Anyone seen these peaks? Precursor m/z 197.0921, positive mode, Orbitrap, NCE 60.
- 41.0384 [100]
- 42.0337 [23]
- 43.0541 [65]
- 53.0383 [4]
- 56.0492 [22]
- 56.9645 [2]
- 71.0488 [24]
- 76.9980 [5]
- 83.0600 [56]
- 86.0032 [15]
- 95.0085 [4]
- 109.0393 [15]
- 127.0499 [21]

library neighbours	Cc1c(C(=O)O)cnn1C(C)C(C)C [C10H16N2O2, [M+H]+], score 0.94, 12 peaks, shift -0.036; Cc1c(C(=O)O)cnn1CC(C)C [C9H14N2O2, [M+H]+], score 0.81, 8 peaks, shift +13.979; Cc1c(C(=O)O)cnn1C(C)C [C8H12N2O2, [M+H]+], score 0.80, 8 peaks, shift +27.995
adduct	[M+H]+
formula	C9H12N2O3
fragments	127.0499 C5H7N2O2+; 109.0393 C5H5N2O+; 83.0600 C4H7N2+; 71.0488 C4H7O+; 53.0383 C4H5+; 43.0541 C3H7+; 41.0384 C3H5+
rdbe	5
smiles	Cc1nn(C2CCOC2)cc1C(=O)O
